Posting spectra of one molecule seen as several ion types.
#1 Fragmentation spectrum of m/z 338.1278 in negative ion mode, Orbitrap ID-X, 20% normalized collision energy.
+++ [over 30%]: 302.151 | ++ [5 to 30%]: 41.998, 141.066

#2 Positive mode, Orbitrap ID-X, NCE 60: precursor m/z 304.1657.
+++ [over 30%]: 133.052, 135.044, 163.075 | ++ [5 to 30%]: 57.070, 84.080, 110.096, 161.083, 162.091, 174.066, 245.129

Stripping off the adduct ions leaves 303.1584 from 338.1278 as [M+Cl]-, 303.1584 from 304.1657 as [M+H]+.
FORMULA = C16H21N3O3
FRAGMENTS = from the [M+H]+ precursor, 174.066 C9H8N3O+, 84.080 C5H10N+, 57.070 C4H9+
NAME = N-[4-(4-ethoxy-3-methylphenyl)-1,2,5-oxadiazol-3-yl]pentanamide
SMILES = CCCCC(=O)Nc1nonc1-c1ccc(OCC)c(C)c1
